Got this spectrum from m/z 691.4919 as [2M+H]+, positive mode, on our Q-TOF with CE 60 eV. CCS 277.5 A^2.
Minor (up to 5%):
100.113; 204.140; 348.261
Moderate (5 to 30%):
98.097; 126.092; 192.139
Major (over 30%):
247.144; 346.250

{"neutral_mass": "345.2416", "formula": "C20H31N3O2", "precursor_ion": "C40H63N6O4+", "smiles": "CC1CCCCN1C(=O)NCc1ccc(OC2CCN(C)CC2)cc1"}
